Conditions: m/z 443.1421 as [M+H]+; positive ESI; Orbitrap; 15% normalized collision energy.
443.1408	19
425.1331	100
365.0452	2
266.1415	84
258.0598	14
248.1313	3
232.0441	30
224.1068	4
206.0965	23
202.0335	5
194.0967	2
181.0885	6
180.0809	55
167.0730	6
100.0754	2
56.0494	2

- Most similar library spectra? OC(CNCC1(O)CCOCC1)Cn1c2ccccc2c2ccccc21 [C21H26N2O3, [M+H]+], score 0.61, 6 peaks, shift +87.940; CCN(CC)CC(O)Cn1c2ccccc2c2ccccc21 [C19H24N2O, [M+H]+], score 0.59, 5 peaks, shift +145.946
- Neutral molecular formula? C23H23FN2O4S
- Note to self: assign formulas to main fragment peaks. 425.1331 C23H22FN2O3S+; 232.0441 C9H11FNO3S+; 180.0809 C13H10N+
- Translate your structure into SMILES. O=S(=O)(c1ccc(F)cc1)N(CCO)CC(O)Cn1c2ccccc2c2ccccc21
